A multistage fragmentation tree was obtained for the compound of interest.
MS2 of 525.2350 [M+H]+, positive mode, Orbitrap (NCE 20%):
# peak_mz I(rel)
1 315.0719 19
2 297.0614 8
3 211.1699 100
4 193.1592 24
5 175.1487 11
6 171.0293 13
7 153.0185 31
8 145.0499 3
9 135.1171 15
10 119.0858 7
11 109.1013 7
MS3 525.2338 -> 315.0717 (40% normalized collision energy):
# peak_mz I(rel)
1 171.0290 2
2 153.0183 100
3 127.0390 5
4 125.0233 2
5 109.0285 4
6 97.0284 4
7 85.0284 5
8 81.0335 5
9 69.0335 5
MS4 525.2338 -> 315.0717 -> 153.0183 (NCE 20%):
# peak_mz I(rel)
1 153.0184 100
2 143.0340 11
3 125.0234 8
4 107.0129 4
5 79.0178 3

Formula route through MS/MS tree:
C26H37O11+ -(C13H22O2)-> C13H15O9+ -(C6H10O5)-> C7H5O4+
- Which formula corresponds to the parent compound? C26H36O11
- Putative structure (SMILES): CC1=CC(=O)CC(C)(C)C1CCC(C)OC1OC(COC(=O)c2cc(O)c(O)c(O)c2)C(O)C(O)C1O
